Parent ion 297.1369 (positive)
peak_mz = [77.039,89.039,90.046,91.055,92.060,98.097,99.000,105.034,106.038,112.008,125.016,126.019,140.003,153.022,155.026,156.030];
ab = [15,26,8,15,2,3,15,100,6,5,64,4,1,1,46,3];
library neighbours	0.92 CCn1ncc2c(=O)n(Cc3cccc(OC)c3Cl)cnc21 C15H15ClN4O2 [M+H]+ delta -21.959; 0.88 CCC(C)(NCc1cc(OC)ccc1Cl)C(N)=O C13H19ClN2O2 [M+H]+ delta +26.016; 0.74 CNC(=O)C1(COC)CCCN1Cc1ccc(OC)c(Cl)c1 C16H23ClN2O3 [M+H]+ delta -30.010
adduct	[M+H]+
formula	C15H21ClN2O2
smiles	COc1cccc(CN2CCCCC2(C)C(N)=O)c1Cl
instrument	Bruker timsTOF Pro 2
collision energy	60 eV
ccs	166.0
